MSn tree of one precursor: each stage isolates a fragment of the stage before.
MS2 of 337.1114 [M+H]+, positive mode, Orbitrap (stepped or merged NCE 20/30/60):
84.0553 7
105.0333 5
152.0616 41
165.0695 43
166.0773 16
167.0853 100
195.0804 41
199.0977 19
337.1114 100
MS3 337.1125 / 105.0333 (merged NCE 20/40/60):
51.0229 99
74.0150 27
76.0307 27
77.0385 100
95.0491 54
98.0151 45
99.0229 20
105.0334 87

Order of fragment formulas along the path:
C18H17N4OS+, minus C11H12N4S gives C7H5O+
formula: C18H16N4OS
name: 2-[(4,6-diaminopyrimidin-2-yl)sulfanyl]-1,2-diphenylethanone
smiles: Nc1cc(N)nc(SC(C(=O)c2ccccc2)c2ccccc2)n1
